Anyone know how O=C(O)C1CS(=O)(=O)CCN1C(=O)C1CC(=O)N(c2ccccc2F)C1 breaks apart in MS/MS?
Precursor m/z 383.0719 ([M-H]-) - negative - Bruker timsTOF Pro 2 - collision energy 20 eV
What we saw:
124.0401 ... 1.000 (C6H6NO2-), 247.0889 ... 0.971 (C13H12FN2O2-)
339.0823 ... 0.200 (C15H16FN2O4S-), 82.0289 ... 0.053 (C4H4NO-)
383.0708 ... 0.022 (C16H16FN2O6S-)
